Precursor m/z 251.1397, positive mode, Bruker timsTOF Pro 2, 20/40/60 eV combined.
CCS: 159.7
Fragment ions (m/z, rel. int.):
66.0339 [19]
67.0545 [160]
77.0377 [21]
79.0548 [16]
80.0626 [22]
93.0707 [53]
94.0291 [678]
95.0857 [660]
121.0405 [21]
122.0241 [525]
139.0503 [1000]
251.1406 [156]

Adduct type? [M+H]+
Possible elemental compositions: C13H18N2O3 (+2.7 ppm), C12H23ClO3 (-4.6 ppm), C8H19ClN6O (+6.1 ppm), C11H15FN6 (-7.2 ppm), C13H18F4 (-8.2 ppm); 10 CHNOPSFCl formulas within 10 ppm
Q: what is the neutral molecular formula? C13H18N2O3
Fragmentation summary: 139.0503 C6H7N2O2+; 122.0241 C6H4NO2+; 95.0857 C7H11+; 94.0291 C5H4NO+; 67.0545 C5H7+
What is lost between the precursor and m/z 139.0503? C7H12O
In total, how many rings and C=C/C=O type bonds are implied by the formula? 6
Which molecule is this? 3-hydroxy-N-[(1s,4s)-4-(hydroxymethyl)cyclohexyl]pyridine-2-carboxamide
2D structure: O=C(NC1CCC(CO)CC1)c1ncccc1O
